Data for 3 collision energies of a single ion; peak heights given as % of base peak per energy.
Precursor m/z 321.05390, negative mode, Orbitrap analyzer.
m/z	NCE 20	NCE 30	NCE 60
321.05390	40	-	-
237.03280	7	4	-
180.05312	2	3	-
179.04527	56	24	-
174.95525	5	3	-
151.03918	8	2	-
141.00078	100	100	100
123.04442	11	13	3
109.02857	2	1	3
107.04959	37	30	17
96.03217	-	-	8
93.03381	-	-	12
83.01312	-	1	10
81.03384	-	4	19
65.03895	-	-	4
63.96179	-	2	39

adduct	[M-H]-
fragments	179.04527 C8H7N2O3-; 141.00078 C6H5O2S-; 93.03381 C6H5O-; 81.03384 C5H5O-; 63.96179 O2S-
formula	C14H14N2O5S
smiles	CC(=NNS(=O)(=O)c1ccccc1)c1c(O)cc(C)oc1=O
